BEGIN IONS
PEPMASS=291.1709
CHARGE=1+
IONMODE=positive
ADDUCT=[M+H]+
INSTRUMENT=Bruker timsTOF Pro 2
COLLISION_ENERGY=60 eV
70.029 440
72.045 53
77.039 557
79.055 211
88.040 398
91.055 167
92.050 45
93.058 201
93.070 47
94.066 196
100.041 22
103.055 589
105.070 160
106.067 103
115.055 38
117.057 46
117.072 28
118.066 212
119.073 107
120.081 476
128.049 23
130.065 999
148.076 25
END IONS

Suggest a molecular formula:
C16H22N2O3
Tentative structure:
CCc1ccccc1NC(=O)C(=O)N1CCOCCC1C
Common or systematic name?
N-(2-ethylphenyl)-2-(5-methyl-1,4-oxazepan-4-yl)-2-oxoacetamide
